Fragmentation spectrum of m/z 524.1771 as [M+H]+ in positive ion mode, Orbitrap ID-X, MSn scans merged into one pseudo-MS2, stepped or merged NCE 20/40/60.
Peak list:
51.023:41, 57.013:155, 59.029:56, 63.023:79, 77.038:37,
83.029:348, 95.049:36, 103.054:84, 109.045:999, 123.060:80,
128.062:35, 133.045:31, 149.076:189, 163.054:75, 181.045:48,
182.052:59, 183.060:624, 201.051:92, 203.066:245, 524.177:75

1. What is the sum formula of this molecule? C28H27ClF5NO
2. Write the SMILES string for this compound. C1CC(O)(c2ccc(Cl)c(C(F)(F)F)c2)CCN1CCCC(c1ccc(F)cc1)c1ccc(F)cc1
3. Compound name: Penfluridol
